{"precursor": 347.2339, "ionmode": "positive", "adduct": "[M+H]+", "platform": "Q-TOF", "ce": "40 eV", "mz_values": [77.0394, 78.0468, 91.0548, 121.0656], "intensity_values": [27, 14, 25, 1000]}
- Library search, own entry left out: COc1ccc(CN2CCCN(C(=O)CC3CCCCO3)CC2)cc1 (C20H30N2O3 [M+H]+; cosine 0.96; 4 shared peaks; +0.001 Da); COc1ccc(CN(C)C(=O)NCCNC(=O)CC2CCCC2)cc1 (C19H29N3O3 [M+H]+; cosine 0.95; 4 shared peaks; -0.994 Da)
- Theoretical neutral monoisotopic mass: 346.2256
- Formula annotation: C20H30N2O3
- Annotate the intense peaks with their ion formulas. 121.0656 C8H9O+
- What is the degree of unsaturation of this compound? 7
- In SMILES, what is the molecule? COCC1(C(=O)N2CCCN(Cc3ccc(OC)cc3)CC2)CCC1
